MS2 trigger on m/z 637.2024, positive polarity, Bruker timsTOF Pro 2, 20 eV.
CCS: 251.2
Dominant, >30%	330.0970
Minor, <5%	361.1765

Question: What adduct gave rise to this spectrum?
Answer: [2M+Na]+
Question: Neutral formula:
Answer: C16H13N5O2
Question: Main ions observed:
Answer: 330.0970 C16H13N5NaO2+
